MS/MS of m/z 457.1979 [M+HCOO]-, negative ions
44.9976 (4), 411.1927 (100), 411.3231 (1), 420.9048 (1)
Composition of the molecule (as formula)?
C23H28N2O5
So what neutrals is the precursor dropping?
CH2O2 (formic acid from the adduct) to 411.1927
Structure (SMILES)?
CCOc1cc(C(=O)Nc2cccc(N3CCCC3=O)c2)cc(OCC)c1OCC
MS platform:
Orbitrap ID-X
Which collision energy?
15% (normalized)
